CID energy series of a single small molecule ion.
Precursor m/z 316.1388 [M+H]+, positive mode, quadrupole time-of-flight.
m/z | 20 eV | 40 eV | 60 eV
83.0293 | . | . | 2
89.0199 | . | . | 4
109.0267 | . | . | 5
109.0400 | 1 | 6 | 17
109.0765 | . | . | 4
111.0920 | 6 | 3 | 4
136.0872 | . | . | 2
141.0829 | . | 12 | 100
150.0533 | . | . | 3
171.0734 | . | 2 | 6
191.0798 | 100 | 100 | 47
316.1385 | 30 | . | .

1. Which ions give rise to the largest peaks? 191.0798 C8H10F3N2+, 109.0400 C5H5N2O+
2. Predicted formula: C13H16F3N5O
3. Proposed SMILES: Cc1cc(C(=O)NC(c2c(C)nn(C)c2C)C(F)(F)F)[nH]n1
